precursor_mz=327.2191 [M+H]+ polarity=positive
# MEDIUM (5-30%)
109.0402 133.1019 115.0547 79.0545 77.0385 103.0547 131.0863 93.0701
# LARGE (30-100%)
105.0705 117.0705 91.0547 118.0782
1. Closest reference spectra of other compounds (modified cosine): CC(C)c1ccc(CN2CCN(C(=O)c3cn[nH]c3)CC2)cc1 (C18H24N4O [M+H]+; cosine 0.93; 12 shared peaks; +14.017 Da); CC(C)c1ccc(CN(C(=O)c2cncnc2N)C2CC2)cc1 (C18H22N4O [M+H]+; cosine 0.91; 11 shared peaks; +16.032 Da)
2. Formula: C19H26N4O
3. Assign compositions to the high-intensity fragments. 133.1019 C10H13+; 118.0782 C9H10+; 117.0705 C9H9+; 115.0547 C9H7+; 109.0402 C5H5N2O+; 105.0705 C8H9+; 91.0547 C7H7+; 79.0545 C6H7+
4. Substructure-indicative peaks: 91.0547 = benzyl/tropylium, 77.0385 = phenyl
5. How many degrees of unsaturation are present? 9
6. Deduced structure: CC(C)c1ccc(CN2CCN(C(=O)c3cnn(C)c3)CC2)cc1
7. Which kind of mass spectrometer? Bruker timsTOF Pro 2
8. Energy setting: 60 eV
9. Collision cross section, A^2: 191.1
